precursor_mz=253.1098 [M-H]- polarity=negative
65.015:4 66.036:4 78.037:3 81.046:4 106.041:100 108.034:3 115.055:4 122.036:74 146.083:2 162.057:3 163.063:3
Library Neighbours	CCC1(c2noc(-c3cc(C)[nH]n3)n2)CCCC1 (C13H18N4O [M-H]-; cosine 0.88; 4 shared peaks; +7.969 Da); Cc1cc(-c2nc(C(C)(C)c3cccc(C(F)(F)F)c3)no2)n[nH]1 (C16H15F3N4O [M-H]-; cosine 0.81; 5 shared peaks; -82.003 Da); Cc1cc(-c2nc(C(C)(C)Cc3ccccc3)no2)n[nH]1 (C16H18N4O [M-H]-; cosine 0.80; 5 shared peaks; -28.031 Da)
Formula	C14H14N4O
Fragments	81.046 C4H5N2-; 66.036 C4H4N-; 65.015 C3HN2-
Smiles	Cc1cc(-c2nc(CCc3ccccc3)no2)n[nH]1
Instrument	Bruker timsTOF Pro 2
Collision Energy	40 eV
Ccs	168.2
